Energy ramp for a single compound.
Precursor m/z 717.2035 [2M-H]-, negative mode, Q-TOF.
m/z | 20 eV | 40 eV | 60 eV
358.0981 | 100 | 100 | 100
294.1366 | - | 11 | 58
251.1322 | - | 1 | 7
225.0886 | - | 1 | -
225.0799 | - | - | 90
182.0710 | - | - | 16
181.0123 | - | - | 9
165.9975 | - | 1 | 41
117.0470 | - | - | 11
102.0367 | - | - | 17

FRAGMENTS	358.0981 C16H16N5O3S-, 117.0470 C7H5N2-, 102.0367 C4H8NS-
FORMULA	C16H17N5O3S
SMILES	C1CC(c2cc(C(N)=O)[nH]n2)CN(S(=O)(=O)c2ccccc2C#N)C1
